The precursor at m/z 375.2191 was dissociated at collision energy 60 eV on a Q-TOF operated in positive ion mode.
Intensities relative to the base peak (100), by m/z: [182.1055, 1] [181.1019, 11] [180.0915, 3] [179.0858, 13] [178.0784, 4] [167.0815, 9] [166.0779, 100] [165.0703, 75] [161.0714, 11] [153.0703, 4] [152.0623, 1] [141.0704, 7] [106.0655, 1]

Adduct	[M+H]+
Precursor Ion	C23H27N4O+
Formula	C23H26N4O
Smiles	Cc1ccccc1-c1ccccc1CNCC1CCn2ncc(C(N)=O)c2C1
